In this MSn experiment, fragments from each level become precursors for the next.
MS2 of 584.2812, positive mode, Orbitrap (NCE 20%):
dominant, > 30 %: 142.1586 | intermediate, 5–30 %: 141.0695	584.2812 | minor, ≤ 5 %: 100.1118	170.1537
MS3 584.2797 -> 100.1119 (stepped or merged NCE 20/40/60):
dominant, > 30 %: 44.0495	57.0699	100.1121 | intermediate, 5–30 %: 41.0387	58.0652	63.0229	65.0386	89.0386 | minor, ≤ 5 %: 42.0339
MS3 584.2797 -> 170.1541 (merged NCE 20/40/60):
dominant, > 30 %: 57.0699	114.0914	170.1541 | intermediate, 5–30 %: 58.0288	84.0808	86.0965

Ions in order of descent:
C33H44Cl2N3O2+ -(C27H30Cl2N2O2)-> C6H14N+
C33H44Cl2N3O2+ -(C23H24Cl2N2O)-> C10H20NO+
1. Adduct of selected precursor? [M+H]+
2. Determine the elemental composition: C33H43Cl2N3O2
3. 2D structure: CC(C)CN(CC(=O)N1CCN(CC(OCc2ccc3ccccc3c2)c2ccc(Cl)cc2Cl)CC1)CC(C)C
